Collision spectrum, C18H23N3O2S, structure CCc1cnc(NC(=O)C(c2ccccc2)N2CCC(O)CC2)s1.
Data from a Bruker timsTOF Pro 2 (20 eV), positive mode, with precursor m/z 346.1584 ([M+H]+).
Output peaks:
190.1233  100 (C12H16NO+), 217.0801  12 (C12H13N2S+), 245.0751  8 (C13H13N2OS+), 346.1596  68 (C18H24N3O2S+)
